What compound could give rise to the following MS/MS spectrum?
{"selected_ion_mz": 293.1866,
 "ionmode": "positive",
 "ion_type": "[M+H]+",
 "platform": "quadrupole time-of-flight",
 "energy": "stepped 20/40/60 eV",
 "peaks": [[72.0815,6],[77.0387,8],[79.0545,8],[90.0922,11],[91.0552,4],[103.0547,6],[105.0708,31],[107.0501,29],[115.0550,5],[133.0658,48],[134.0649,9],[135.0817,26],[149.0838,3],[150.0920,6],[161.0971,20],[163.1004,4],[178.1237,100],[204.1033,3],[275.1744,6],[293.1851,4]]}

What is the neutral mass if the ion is [M+H]+? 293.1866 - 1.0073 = 292.1793 Da.
How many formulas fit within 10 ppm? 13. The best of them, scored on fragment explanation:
C16H24N2O3 +2.2 ppm, 95%
C14H21FN6 -6.3 ppm, 52%
C9H21FN8O2 +7.4 ppm, 48%
With C16H24N2O3, the peak at m/z 133.0658 becomes C9H9O+; with C14H21FN6 it stays unassigned.
C16H24N2O3 is favoured by the fragmentation data (+2.2 ppm; RDBE 6).
Main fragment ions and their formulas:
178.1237 C11H16NO+, loss of C5H9NO2
135.0817 C9H11O+, loss of C7H14N2O2
133.0658 C9H9O+, loss of C7H16N2O2
107.0501 C7H7O+, loss of C9H18N2O2
105.0708 C8H9+, loss of C8H16N2O3
Solution: 1-[(1R,2S)-2-(4-ethoxyphenyl)cyclopropyl]-3-[(2S)-2-hydroxybutyl]urea (C16H24N2O3), SMILES CCOc1ccc(C2CC2NC(=O)NCC(O)CC)cc1.
